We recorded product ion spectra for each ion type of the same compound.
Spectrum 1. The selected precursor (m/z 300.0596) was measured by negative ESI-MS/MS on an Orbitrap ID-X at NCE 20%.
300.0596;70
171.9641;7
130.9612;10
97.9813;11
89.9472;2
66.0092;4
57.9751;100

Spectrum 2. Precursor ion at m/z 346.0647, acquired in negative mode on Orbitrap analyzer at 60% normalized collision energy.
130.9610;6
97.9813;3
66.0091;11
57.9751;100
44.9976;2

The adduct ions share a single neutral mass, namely 301.0669 from 300.0596 as [M-H]-, 301.0665 from 346.0647 as [M+HCOO]-.
Formula	C10H15N5O2S2
Fragments	from the [M-H]- precursor, 171.9641 C4H2N3OS2-; 130.9612 C2HN3S2-; 97.9813 C2N3S-; 57.9751 CNS-
Smiles	NC(=O)C1CCN(C(=O)CSc2nnc(N)s2)CC1
